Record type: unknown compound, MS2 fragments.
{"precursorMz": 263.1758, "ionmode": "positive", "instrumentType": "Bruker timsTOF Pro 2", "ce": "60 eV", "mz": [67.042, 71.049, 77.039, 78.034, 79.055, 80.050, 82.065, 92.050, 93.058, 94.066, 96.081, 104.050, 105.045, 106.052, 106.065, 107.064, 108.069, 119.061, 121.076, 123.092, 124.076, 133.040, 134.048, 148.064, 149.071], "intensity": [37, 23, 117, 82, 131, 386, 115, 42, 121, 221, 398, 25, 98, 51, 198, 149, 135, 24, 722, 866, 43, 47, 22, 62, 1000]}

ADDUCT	[M+H]+
PRECURSOR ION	C15H23N2O2+
FRAGMENTS	149.071 C8H9N2O+; 123.092 C7H11N2+; 121.076 C7H9N2+; 96.081 C6H10N+; 80.050 C5H6N+
FORMULA	C15H22N2O2
SMILES	CCC1OCCCC1C(=O)Nc1ccc(C)nc1C
